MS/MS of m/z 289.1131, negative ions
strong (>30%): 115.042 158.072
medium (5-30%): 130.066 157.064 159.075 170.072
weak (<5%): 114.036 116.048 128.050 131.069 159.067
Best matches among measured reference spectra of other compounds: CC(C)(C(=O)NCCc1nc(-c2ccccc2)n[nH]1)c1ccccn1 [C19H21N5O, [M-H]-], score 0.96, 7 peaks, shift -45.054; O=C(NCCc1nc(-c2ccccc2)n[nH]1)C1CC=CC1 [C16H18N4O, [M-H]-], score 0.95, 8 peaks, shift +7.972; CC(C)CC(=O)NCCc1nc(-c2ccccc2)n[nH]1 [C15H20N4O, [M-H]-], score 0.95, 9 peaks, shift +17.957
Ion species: [M-H]-
What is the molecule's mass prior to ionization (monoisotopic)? 290.1201
What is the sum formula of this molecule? C14H18N4OS
Which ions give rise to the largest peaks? 170.072 C10H8N3-; 158.072 C9H8N3-
Inferred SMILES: CSC(C)C(=O)NCCc1nc(-c2ccccc2)n[nH]1
What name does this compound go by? 2-(methylsulfanyl)-N-[2-(3-phenyl-1H-1,2,4-triazol-5-yl)ethyl]propanamide
Instrument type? Bruker timsTOF Pro 2
Collision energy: 60 eV
CCS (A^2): 181.0
